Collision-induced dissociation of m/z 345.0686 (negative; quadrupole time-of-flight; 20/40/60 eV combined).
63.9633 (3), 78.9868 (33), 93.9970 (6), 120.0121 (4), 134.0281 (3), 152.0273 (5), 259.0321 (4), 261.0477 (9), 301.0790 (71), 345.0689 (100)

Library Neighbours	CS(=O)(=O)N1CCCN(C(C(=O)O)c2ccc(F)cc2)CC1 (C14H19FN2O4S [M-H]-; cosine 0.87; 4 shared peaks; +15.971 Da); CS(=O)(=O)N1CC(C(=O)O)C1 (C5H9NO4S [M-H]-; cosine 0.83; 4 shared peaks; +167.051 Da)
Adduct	[M-H]-
Formula	C14H19ClN2O4S
Smiles	CC1CN(Cc2c(Cl)cccc2C(=O)O)CCN1S(C)(=O)=O
